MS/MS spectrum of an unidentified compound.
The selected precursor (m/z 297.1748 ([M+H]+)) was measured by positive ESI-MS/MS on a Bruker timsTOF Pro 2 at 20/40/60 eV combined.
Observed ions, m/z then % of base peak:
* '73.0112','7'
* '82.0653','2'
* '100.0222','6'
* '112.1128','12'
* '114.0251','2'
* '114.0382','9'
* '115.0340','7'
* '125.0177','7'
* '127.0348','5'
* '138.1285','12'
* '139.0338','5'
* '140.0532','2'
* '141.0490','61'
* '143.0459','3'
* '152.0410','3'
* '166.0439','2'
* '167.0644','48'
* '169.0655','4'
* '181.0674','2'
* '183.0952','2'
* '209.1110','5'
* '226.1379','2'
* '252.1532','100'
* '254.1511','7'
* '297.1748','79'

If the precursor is [M+H]+, then M = 297.1748 - 1.0073 = 296.1675 Da.
The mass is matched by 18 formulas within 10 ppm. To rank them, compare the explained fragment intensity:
C14H24N4OS +1.5 ppm, 93%
C11H22F2N4O3 +5.2 ppm, 89%
C12H26FN2O3P +3.4 ppm, 87%
Most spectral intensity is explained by C14H24N4OS; it sits at +1.5 ppm with RDBE 5.
Annotated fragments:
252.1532 C13H22N3S+, loss of formamide (or NH3 + CO) (CH3NO)
167.0644 C8H11N2S+, loss of C6H14N2O
141.0490 C6H9N2S+, loss of C8H16N2O
138.1285 C9H16N+, loss of C5H9N3OS
112.1128 C7H14N+, loss of C7H11N3OS
Rough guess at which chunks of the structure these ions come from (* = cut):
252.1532 *C(CCCC)N1CCN(c2nc(C)cs2)CC1
167.0644 *CCN(CC*)c1nc(C)cs1
The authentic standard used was 2-[4-(4-methyl-1,3-thiazol-2-yl)piperazin-1-yl]hexanamide, C14H24N4OS, SMILES CCCCC(C(N)=O)N1CCN(c2nc(C)cs2)CC1.
